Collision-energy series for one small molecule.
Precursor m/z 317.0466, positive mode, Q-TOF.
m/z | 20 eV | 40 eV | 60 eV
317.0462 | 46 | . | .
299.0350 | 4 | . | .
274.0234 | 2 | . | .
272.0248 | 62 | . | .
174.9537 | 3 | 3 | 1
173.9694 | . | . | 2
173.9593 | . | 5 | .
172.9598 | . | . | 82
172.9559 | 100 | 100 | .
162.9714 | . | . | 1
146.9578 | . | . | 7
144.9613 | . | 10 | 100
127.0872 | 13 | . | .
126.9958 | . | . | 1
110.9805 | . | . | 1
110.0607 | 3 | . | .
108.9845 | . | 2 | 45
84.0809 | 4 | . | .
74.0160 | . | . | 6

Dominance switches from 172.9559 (C7H3Cl2O+) to 144.9613 (C6H3Cl2+) across the collision energy range.
{"adduct": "[M+H]+", "formula": "C13H14Cl2N2O3", "name": "1-(2,4-dichlorobenzoyl)-3-hydroxypiperidine-3-carboxamide", "smiles": "NC(=O)C1(O)CCCN(C(=O)c2ccc(Cl)cc2Cl)C1"}
